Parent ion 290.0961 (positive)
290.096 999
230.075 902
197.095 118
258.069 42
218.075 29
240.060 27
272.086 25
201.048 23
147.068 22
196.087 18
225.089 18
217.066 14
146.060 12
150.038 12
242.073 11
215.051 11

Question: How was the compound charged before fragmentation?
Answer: [M+H]+
Question: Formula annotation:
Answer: C14H15N3O2S
Question: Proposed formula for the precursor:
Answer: C14H16N3O2S+
Question: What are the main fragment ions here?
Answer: 258.069 C13H12N3OS+, 230.075 C12H12N3S+
Question: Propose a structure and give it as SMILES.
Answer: COCC(=O)Nc1ccc(Sc2ncccn2)cc1C
Question: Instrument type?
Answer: Bruker timsTOF Pro 2
Question: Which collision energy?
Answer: 20 eV
Question: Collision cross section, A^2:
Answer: 169.0
